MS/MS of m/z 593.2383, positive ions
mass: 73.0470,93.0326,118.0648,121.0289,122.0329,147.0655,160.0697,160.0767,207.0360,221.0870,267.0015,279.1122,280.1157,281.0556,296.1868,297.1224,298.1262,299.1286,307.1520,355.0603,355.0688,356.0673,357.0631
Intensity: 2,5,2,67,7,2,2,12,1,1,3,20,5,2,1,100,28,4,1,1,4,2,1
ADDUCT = [2M+H]+
NEUTRAL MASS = 296.1161
FORMULA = C17H16N2O3
SMILES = O=C1CC(CNC(=O)c2cccc(O)c2)c2ccccc2N1
NAME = 3-hydroxy-N-[(2-oxo-1,2,3,4-tetrahydroquinolin-4-yl)methyl]benzamide
INSTRUMENT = Bruker timsTOF Pro 2
COLLISION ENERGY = stepped 20/40/60 eV
CCS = 234.1
